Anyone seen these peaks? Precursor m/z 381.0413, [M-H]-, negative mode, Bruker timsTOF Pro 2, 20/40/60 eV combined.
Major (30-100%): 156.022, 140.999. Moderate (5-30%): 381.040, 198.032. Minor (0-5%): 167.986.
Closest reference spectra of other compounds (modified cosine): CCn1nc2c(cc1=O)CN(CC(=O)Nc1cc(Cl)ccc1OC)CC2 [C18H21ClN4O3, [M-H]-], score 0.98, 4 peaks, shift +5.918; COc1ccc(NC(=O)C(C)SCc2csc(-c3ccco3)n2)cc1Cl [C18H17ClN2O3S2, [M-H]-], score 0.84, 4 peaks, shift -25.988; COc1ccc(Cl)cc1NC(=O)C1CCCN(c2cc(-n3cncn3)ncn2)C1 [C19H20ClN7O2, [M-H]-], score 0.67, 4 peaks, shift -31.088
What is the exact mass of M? 382.0487
Formula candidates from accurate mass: C17H16Cl2N2O4 (-0.4 ppm), C12H14F3N4O3PS (+2.5 ppm), C15H12ClF5N2O2 (-5.7 ppm), C16H12F6O2S (+6.2 ppm); 205 CHNOPSFCl formulas within 10 ppm
What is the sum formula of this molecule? C17H16Cl2N2O4
To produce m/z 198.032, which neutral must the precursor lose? C8H6ClNO2
Which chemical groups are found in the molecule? amide; methoxy; benzene ring; aryl chloride
Annotated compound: N,N'-bis(3-chloro-4-methoxyphenyl)propanediamide
2D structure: COc1ccc(NC(=O)CC(=O)Nc2ccc(OC)c(Cl)c2)cc1Cl
